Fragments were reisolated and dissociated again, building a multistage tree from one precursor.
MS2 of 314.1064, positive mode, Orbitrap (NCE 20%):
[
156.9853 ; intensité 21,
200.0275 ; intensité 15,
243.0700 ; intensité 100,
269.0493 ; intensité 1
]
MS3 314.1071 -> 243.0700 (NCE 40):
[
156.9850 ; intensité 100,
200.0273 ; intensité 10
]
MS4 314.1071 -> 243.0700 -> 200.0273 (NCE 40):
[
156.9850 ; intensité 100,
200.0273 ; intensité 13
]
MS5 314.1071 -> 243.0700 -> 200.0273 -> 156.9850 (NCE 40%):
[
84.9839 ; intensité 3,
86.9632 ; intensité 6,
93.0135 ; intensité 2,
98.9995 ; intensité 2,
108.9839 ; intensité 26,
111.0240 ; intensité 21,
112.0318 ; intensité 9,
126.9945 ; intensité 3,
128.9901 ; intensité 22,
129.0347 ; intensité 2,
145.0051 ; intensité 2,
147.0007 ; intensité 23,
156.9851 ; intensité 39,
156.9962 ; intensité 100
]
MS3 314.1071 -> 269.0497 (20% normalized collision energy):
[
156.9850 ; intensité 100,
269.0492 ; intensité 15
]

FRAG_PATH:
C14H18ClFN3O2+ -(C3H5NO)-> C11H13ClFN2O+ -(C2H5N)-> C9H8ClFNO+ -(C2H5N)-> C7H3ClFO+
C14H18ClFN3O2+ -(C2H7N)-> C12H11ClFN2O2+
{"adduct": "[M+H]+", "formula": "C14H17ClFN3O2", "smiles": "Clc1ccc(F)c(C(=O)N2CCN(C(=O)NCC)CC2)c1"}
